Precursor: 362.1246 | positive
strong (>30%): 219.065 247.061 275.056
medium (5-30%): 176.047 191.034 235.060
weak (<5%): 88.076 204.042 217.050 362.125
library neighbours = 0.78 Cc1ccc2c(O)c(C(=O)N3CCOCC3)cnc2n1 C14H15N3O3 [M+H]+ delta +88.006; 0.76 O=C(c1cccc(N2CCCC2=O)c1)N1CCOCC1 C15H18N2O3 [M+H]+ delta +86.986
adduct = [M+H]+
neutral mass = 361.1162
candidate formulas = C19H15N5O3 (-0.5 ppm), C16H19ClF3N3O (+1.2 ppm), C11H19N7O5S (+1.3 ppm), C18H19NO7 (+3.2 ppm), C16H16FN5O4 (-3.6 ppm); 41 CHNOPSFCl formulas within 5 ppm
formula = C18H19NO7
groups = amide; aldehyde; phenol; methoxy; benzene ring; morpholine
smiles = COc1cc2c(C)c(CC(=O)N3CCOCC3)c(=O)oc2c(C=O)c1O
instrument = Orbitrap ID-X
collision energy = NCE 15/20/60 merged
